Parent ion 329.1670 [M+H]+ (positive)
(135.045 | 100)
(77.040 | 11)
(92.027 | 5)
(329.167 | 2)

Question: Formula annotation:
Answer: C19H21FN2O2
Question: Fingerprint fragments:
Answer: 135.045 = methylenedioxybenzyl or methoxybenzoyl
Question: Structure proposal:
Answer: COc1ccccc1C(=O)N1CCN(c2cccc(F)c2)CC1C
Question: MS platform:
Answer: Bruker timsTOF Pro 2
Question: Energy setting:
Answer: 20/40/60 eV combined
Question: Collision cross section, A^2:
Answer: 178.7
